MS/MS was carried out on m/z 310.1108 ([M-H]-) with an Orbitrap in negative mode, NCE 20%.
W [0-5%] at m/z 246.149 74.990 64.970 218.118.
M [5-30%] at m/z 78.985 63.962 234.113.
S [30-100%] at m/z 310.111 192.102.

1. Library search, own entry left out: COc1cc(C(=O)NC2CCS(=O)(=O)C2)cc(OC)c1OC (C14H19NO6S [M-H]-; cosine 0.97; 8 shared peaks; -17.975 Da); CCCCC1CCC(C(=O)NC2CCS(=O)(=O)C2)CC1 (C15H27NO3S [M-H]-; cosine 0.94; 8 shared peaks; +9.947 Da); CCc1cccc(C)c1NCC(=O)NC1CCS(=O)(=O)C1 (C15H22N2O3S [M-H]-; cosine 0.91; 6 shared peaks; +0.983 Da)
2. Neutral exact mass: 311.1191
3. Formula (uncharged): C15H21NO4S
4. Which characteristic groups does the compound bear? amide; sulfone; benzene ring
5. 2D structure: c1cc(OCCCC)ccc1C(=O)NC1CCS(=O)(=O)C1
